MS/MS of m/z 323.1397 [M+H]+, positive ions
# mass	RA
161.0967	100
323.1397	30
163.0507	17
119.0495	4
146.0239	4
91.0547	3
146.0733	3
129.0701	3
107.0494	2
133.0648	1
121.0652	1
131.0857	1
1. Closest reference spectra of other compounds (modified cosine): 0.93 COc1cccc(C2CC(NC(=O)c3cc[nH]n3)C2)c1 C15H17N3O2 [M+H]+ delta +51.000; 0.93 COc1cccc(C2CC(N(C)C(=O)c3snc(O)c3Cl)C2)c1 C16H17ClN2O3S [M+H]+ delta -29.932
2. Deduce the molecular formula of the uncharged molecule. C19H18N2O3
3. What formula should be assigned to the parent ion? C19H19N2O3+
4. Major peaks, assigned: 163.0507 C8H7N2O2+, 161.0967 C11H13O+, 146.0239 C8H4NO2+, 119.0495 C8H7O+, 91.0547 C7H7+
5. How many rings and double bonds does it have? 12
6. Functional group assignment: amide, methoxy, benzene ring, pyridine, furan
7. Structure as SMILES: COc1cccc(C2CC(NC(=O)c3nccc4occc34)C2)c1
8. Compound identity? N-[(1r,3r)-3-(3-methoxyphenyl)cyclobutyl]furo[3,2-c]pyridine-4-carboxamide
9. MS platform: Bruker timsTOF Pro 2
10. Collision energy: 20 eV
11. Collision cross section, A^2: 186.5
